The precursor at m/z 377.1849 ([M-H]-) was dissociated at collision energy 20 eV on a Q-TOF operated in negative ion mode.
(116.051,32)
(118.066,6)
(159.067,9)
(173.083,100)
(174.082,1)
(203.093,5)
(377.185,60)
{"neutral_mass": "378.1917", "candidate_formulas": "C19H22N8O (+1.4 ppm), C17H27N6O2P (-3.0 ppm), C17H31ClF4O2 (-7.1 ppm), C16H26N8OS (-7.5 ppm), C12H29ClF2N6O3 (-9.5 ppm); 64 CHNOPSFCl formulas within 10 ppm", "formula": "C19H22N8O", "fragments": "203.093 C10H11N4O-; 173.083 C9H9N4-; 159.067 C8H7N4-", "smiles": "Cc1ccc(-c2nnn(CC(=O)NC3CCCN(c4cccnn4)C3)n2)cc1"}
